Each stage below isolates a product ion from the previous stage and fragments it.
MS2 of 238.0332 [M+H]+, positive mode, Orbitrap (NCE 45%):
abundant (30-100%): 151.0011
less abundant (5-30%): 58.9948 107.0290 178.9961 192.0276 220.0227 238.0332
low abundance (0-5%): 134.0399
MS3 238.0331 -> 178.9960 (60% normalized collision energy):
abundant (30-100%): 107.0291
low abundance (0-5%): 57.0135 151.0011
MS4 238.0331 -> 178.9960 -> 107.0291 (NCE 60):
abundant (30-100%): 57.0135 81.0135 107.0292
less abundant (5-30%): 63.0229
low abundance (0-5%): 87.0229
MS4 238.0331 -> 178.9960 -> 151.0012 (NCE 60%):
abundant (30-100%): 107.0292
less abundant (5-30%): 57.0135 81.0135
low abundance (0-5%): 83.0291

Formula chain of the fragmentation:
C11H9FNO2S+ -(C2H5NO)-> C9H4FOS+ -(CO)-> C8H4FS+
Q: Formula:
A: C11H8FNO2S
Q: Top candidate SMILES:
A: c1(C(=O)O)nc(C)sc1-c1ccc(F)cc1
